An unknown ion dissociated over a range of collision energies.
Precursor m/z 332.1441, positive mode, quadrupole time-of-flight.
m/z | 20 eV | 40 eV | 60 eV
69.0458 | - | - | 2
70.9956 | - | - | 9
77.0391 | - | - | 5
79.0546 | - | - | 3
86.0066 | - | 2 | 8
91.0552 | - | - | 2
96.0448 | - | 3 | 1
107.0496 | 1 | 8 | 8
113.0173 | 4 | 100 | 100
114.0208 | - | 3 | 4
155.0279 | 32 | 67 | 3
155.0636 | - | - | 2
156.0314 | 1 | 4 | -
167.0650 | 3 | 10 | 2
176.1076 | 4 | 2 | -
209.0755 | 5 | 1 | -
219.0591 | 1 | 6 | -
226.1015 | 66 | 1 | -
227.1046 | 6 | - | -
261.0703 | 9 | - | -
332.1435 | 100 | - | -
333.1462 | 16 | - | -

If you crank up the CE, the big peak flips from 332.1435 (C17H22N3O2S+) to 113.0173 (C4H5N2S+).
1. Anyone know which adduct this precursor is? [M+H]+
2. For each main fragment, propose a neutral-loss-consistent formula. 226.1015 C10H16N3OS+; 167.0650 C8H11N2S+; 155.0279 C6H7N2OS+; 113.0173 C4H5N2S+
3. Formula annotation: C17H21N3O2S
4. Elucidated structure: CC(=O)Nc1nc(CN2Cc3ccccc3OC(C)(C)C2)cs1
